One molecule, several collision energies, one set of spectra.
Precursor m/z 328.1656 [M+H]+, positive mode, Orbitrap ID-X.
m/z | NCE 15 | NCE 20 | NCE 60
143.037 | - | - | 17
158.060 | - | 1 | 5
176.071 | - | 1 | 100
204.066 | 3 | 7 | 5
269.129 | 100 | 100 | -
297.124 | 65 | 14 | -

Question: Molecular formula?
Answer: C18H21N3O3
Question: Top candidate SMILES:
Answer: CNC(=O)C1(NC(=O)c2cc3ccccc3c(OC)n2)CCCC1
